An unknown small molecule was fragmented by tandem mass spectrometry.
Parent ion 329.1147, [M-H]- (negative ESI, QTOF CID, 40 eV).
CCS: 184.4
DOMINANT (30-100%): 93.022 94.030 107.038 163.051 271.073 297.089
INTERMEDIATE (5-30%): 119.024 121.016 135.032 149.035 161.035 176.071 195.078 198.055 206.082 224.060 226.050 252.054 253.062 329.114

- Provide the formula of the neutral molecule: C17H18N2O5
- Output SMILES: O1COc2cc(CN(CCOC)C(=O)c3ccc(O)cn3)ccc21
